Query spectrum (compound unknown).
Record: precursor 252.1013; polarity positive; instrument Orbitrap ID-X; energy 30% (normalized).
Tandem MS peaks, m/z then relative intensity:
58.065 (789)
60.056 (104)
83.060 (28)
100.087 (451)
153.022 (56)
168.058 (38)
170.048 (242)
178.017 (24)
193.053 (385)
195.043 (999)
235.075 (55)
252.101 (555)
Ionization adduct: [M+H]+. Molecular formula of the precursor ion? C11H15ClN5+. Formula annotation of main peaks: 195.043 C8H8ClN4+, 193.053 C10H10ClN2+, 170.048 C7H9ClN3+, 100.087 C4H10N3+, 58.065 C3H8N+. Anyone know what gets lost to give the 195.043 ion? C3H7N. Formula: C11H14ClN5. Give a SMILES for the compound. CC1(C)N=C(N)N=C(N)N1c1ccc(Cl)cc1. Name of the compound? Cycloguanil.
